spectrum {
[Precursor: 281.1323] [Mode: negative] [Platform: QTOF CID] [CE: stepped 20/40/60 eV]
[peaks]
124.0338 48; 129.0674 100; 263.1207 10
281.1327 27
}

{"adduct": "[M-H]-", "formula": "C14H19FN2O3", "fragments": "263.1207 C14H16FN2O2-; 129.0674 C5H9N2O2-; 124.0338 C7H5FO-", "smiles": "COc1ccc(CCNC(=O)C2CC(O)CN2)cc1F"}
